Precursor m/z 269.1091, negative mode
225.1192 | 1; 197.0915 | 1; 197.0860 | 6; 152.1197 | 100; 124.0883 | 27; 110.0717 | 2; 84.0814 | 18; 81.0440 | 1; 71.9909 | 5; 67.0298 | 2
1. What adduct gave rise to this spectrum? [M-H]-
2. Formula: C11H18N4O2S
3. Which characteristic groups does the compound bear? carboxylic acid; tertiary amine; piperazine
4. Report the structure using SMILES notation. CCC(C(=O)O)N1CCN(c2nc(C)ns2)CC1
5. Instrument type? Bruker timsTOF Pro 2
6. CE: 40 eV
7. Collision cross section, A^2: 166.8
